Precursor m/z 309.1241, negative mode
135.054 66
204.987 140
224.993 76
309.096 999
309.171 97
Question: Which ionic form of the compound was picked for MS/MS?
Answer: [M-H]-
Question: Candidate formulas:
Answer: C18H18N2O3 (-1.2 ppm), C13H27ClN2S2 (+3.1 ppm), C11H18N8OS (-3.4 ppm), C11H24ClN4O2P (-3.8 ppm); 21 CHNOPSFCl formulas within 5 ppm
Question: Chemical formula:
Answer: C18H18N2O3
Question: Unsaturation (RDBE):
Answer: 11
Question: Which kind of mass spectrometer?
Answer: Orbitrap ID-X
Question: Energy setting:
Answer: 20% (normalized)
